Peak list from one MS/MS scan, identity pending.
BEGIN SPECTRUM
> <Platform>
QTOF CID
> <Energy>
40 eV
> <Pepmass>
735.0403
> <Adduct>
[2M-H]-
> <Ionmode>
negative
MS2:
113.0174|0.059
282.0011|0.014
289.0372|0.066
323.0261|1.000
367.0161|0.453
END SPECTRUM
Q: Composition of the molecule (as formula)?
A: C15H13ClN2O5S
Q: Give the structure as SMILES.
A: O=C(Cc1cc(Cl)c2c(c1)OCCO2)NCc1nc(C(=O)O)cs1
Q: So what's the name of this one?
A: 2-{[2-(8-chloro-2,3-dihydro-1,4-benzodioxin-6-yl)acetamido]methyl}-1,3-thiazole-4-carboxylic acid
